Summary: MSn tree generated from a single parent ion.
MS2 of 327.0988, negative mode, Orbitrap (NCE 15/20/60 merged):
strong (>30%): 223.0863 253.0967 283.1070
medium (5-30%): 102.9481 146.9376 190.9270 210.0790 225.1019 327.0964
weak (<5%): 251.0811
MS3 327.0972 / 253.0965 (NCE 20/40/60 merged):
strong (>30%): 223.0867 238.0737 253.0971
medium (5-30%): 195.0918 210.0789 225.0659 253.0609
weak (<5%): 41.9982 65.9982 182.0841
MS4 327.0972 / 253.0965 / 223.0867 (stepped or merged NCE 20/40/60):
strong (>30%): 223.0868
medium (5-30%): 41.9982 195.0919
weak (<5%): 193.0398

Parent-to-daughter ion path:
C17H15N2O5-, minus C2H2O3 gives C15H13N2O2-, minus CH2O gives C14H11N2O-
1. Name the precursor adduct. [M-H]-
2. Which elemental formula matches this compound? C17H16N2O5
3. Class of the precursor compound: Naphthyridines
4. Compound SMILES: c12c(C)nc(C)c(C(=O)O)c1c1cc(OC)c(OC)cc1nc2O
5. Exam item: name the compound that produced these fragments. 8,9-dimethoxy-2,4-dimethyl-5-oxo-5,6-dihydrobenzo[c][2,7]naphthyridine-1-carboxylic acid
